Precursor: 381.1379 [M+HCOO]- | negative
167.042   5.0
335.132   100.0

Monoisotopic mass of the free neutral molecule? 336.1398
What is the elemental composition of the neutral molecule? C16H18F2N4O2
Q: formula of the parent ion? C17H19F2N4O4-
Q: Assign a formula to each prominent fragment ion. 335.132 C16H17F2N4O2-; 167.042 C8H5F2N2-
Annotated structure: CC(=O)N1CCC(NC(=O)Cn2cnc3cc(F)c(F)cc32)CC1
Instrument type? Orbitrap ID-X
Energy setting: 20% (normalized)
